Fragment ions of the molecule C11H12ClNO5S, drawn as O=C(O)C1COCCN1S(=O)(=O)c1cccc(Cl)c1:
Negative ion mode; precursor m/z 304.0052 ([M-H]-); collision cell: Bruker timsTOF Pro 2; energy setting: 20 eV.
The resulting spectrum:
short [≤ 5 %]: 111.002
medium [5–30 %]: 190.957; 215.989; 304.005
tall [> 30 %]: 126.996; 174.963
